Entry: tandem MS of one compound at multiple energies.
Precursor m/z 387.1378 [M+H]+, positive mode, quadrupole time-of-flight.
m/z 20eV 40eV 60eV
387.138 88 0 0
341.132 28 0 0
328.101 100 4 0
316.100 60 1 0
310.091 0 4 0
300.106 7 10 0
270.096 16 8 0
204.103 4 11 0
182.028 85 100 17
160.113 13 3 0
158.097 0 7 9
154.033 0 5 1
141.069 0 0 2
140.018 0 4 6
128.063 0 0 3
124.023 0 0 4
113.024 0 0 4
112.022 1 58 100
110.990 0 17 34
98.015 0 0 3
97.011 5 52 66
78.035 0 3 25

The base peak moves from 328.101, C18H18NO3S+, at the lowest energy to 112.022, C5H6NS+, at the highest.
Formula	C20H22N2O4S
Name	1-[5-(acetamidomethyl)thiophene-2-carbonyl]-4-phenylpiperidine-4-carboxylic acid
Smiles	C1CN(C(=O)c2ccc(CNC(C)=O)s2)CCC1(C(=O)O)c1ccccc1
